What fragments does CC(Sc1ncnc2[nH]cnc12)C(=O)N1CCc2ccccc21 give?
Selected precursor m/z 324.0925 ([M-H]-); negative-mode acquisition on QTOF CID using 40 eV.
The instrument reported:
strong (>30%): 117.021 150.001 151.008 177.025 205.019
medium (5-30%): 116.051
weak (<5%): 92.026 118.066 119.037 122.989 123.997
CCS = 177.3
